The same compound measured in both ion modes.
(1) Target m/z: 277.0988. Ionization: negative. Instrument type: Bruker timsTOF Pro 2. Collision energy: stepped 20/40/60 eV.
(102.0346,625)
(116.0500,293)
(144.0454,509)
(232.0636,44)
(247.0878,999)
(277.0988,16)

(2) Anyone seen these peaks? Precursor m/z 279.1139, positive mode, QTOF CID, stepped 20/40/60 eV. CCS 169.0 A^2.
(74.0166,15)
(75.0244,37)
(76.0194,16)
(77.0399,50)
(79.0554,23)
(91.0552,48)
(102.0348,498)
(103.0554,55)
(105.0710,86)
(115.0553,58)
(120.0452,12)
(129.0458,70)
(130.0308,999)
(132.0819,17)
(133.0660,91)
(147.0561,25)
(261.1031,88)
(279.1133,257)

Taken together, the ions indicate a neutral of 278.1061 from 277.0988 as [M-H]-; 278.1066 from 279.1139 as [M+H]+.
formula: C17H14N2O2
fragments: from the [M+H]+ precursor, 261.1031 C17H13N2O+, 133.0660 C9H9O+, 130.0308 C8H4NO+, 105.0710 C8H9+, 102.0348 C7H4N+
smiles: N#Cc1ccc(C(=O)NC2(c3ccccc3)COC2)cc1
name: 4-cyano-N-(3-phenyloxetan-3-yl)benzamide
